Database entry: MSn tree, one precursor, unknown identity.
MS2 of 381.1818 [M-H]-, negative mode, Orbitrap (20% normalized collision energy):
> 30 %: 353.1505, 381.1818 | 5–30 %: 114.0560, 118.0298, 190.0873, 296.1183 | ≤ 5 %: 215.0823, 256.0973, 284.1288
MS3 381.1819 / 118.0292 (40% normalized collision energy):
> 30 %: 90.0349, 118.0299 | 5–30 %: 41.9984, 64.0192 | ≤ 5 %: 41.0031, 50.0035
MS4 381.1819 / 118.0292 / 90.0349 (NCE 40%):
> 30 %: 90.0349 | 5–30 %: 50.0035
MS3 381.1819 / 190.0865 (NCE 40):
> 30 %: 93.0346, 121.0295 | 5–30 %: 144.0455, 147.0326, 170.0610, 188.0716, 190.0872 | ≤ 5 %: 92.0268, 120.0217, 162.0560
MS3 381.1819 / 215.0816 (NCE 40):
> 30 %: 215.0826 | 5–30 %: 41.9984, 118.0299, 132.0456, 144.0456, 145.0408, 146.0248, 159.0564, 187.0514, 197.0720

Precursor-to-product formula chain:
C22H25N2O4-, minus C15H21NO3 gives C7H4NO-, minus CO gives C6H4N-
C22H25N2O4-, minus C11H13NO2 gives C11H12NO2-
C22H25N2O4-, minus C10H14O2 gives C12H11N2O2-
{"formula": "C22H26N2O4", "smiles": "Oc1ccc(CCNC(=O)C2CCCN2C(=O)c2ccccc2OCC)cc1"}
